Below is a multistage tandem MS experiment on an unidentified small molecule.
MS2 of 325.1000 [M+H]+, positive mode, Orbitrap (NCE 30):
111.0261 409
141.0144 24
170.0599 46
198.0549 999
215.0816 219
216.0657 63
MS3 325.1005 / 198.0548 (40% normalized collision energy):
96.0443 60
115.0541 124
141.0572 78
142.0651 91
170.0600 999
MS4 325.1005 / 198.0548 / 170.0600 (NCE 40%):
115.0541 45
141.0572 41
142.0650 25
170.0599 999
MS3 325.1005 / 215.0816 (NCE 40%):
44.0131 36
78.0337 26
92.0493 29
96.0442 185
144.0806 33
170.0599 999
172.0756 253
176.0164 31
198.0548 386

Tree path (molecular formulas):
C18H17N2O2S+, minus C6H9NS gives C12H8NO2+, minus CO gives C11H8NO+
C18H17N2O2S+, minus C6H6S gives C12H11N2O2+
Identify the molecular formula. C18H16N2O2S. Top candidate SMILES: O=C(NCCc1cccs1)c1cccc(Oc2ccccn2)c1.
